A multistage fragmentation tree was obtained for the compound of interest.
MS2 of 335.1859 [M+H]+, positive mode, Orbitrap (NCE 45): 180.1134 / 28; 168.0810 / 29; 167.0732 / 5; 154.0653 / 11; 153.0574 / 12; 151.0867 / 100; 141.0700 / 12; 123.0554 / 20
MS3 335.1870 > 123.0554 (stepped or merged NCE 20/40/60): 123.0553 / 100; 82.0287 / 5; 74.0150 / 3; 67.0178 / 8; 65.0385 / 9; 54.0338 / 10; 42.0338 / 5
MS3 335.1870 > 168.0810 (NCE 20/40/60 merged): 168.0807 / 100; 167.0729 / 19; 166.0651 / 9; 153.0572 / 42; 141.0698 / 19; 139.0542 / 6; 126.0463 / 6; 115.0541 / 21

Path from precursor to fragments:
C20H23N4O+ -(C14H16N2)-> C6H7N2O+
C20H23N4O+ -(C8H13N3O)-> C12H10N+
{"formula": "C20H22N4O", "smiles": "CCn1nc(C)c(C(=O)N2CC=C(c3ccc(C#N)cc3)CC2)c1C", "name": "4-[1-(1-ethyl-3,5-dimethyl-1H-pyrazole-4-carbonyl)-1,2,3,6-tetrahydropyridin-4-yl]benzonitrile"}
